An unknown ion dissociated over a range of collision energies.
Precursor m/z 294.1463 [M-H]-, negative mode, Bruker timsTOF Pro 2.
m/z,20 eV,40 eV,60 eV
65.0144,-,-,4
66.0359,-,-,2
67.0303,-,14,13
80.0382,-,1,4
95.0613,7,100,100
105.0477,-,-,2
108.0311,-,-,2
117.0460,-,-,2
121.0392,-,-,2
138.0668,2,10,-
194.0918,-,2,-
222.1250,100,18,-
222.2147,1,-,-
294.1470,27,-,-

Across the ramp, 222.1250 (C11H16N3O2-) is the base peak at the low end and 95.0613 (C5H7N2-) at the high end.
Assign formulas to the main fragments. 222.1250 C11H16N3O2-; 138.0668 C6H8N3O-; 95.0613 C5H7N2-; 67.0303 C3H3N2-. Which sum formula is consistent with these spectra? C14H21N3O4. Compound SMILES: CCn1cc(C(=O)N(CCC(=O)O)CC2CCCO2)cn1.
